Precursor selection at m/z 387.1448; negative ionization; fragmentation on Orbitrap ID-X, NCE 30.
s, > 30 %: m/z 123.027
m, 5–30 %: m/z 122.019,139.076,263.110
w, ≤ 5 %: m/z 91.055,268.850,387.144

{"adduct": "[M-H]-", "candidate_formulas": "C19H26F2O4S (+0.2 ppm), C12H26FN4O7P (-0.6 ppm), C17H28F4OS2 (+0.8 ppm), C19H24ClF3N2O (-2.2 ppm), C22H28O2S2 (-2.6 ppm); 58 CHNOPSFCl formulas within 5 ppm", "formula": "C22H28O2S2", "fragments": "263.110 C15H19O2S-, 139.076 C8H11O2-, 123.027 C7H7S-, 122.019 C7H6S-", "smiles": "c1ccccc1CSC(CCCCC(=O)O)CCSCc1ccccc1"}
